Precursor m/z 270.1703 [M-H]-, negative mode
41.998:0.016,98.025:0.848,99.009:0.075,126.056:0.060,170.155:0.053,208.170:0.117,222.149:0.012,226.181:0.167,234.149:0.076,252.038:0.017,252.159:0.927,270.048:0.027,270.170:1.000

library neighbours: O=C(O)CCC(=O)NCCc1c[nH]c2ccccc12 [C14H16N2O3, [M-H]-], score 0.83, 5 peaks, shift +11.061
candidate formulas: C15H26FNS (+2.1 ppm), C7H22FN7O3 (+2.8 ppm), C14H25NO4 (-2.9 ppm)
formula: C14H25NO4
fragments: 252.159 C14H22NO3-; 226.181 C13H24NO2-; 98.025 C4H4NO2-
smiles: CCCCCCCC(=O)C(C)NC(=O)CCC(=O)O
instrument: Orbitrap ID-X
collision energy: NCE 20
